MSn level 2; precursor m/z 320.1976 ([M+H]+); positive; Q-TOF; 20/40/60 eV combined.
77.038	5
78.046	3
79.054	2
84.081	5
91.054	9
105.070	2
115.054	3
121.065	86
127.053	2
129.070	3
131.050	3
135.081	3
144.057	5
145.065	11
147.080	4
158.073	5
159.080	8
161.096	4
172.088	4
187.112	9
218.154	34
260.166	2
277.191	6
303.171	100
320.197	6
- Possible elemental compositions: C10H25N9OS (+0.1 ppm), C14H26FN3O4 (-1.3 ppm), C17H25N3O3 (+2.3 ppm), C14H26F5NO (-9.8 ppm), C15H24F3N3O (+10.0 ppm); 17 CHNOPSFCl formulas within 10 ppm
- What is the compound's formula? C17H25N3O3
- Fingerprint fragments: 91.054 = benzyl/tropylium; 77.038 = phenyl
- Can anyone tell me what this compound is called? {3-[2-(4-methoxyphenyl)azepan-1-yl]propanoyl}urea
- Structure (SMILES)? c1cc(C2CCCCCN2CCC(=O)NC(N)=O)ccc1OC
